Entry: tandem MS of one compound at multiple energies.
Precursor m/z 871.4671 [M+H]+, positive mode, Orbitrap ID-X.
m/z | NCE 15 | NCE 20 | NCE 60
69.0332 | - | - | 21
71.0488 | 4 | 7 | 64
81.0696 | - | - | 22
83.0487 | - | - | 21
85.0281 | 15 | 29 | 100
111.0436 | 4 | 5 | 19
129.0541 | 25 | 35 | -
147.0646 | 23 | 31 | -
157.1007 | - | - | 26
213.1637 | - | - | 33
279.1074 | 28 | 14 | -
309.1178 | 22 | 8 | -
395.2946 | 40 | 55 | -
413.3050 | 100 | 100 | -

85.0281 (C4H5O2+) becomes the base peak at high energy, while 413.3050 (C27H41O3+) holds that role at low energy.
Q: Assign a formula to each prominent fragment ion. 413.3050 C27H41O3+, 395.2946 C27H39O2+, 147.0646 C6H11O4+, 129.0541 C6H9O3+, 111.0436 C6H7O2+, 85.0281 C4H5O2+, 83.0487 C5H7O+, 81.0696 C6H9+. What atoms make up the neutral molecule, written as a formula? C44H70O17. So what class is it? Lipids and lipid-like molecules / Steroids and steroid derivatives. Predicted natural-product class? Terpenoids; Steroids; Spirostane steroids. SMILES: CC1CCC2(OC1)OC1CC3C4CC=C5CC(OC6OC(CO)C(OC7OC(CO)C(O)C7O)C(O)C6OC6OC(C)C(O)C(O)C6O)CCC5(C)C4CCC3(C)C1(O)C2C. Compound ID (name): PolyphyllinH. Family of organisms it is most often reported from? Melanthiaceae.
